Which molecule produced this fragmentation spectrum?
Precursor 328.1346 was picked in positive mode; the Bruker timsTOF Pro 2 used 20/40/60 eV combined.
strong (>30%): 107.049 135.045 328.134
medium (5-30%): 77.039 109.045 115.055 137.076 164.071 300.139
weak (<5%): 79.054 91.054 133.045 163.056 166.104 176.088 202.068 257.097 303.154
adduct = [M+H]+
formula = C19H18FNO3
smiles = CN(Cc1ccc(C(=O)O)cc1)C(=O)C1(c2ccccc2F)CC1
